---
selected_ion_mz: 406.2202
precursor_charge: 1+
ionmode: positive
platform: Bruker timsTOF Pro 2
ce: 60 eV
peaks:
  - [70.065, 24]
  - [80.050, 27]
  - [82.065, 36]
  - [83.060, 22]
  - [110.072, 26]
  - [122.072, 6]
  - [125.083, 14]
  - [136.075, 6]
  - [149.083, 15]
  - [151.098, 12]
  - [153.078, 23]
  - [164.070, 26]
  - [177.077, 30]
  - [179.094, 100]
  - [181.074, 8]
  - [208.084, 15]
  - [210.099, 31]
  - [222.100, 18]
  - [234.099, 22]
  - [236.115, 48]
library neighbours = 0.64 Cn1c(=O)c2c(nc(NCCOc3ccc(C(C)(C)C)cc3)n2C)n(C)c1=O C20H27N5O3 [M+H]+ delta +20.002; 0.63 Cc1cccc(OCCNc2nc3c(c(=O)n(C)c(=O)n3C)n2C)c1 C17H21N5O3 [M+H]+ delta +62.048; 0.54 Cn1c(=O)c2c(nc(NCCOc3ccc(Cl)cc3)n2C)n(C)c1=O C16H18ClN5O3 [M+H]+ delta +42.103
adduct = [M+H]+
formula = C18H27N7O4
fragments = 236.115 C10H14N5O2+, 210.099 C8H12N5O2+, 177.077 C8H9N4O+, 164.070 C9H10NO2+, 110.072 C5H8N3+, 82.065 C5H8N+, 80.050 C5H6N+, 70.065 C4H8N+
rdbe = 9
groups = amide; tertiary amine; piperazine; morpholine; imidazole; pyrimidine
smiles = n1(C)c(=O)c2c(nc(N3CCN(CC(=O)N4CCOCC4)CC3)n2C)n(C)c1=O
